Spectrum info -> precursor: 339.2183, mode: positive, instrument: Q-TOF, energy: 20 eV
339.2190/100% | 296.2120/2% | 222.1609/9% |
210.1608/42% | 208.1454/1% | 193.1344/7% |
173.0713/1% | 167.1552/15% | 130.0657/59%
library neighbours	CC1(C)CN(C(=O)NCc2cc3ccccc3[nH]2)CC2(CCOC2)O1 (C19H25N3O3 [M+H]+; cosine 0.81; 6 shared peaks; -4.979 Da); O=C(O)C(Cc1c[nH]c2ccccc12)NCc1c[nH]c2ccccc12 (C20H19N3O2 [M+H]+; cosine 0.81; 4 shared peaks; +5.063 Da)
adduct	[M+H]+
formula	C20H26N4O
fragments	222.1609 C12H20N3O+; 210.1608 C11H20N3O+; 193.1344 C11H17N2O+; 167.1552 C10H19N2+; 130.0657 C9H8N+
name	N-[(1H-indol-2-yl)methyl]-decahydro-1H-pyrrolo[3,4-a]indolizine-2-carboxamide
smiles	O=C(NCc1cc2ccccc2[nH]1)N1CC2CN3CCCCC3C2C1
